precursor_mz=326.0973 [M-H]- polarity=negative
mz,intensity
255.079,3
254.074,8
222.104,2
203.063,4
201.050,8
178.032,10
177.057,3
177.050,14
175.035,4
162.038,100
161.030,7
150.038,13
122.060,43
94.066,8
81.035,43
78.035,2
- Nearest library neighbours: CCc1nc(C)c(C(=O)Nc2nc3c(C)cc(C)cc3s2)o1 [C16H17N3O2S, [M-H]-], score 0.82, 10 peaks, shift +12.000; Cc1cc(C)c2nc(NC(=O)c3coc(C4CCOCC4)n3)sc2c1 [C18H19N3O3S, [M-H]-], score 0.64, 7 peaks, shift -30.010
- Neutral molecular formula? C17H17N3O2S
- Propose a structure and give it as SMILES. c1c(C)cc(C)c2nc(NC(=O)c3oc(C4CC4)nc3C)sc12
- Instrument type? Bruker timsTOF Pro 2
- Collision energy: 60 eV
- CCS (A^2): 187.8
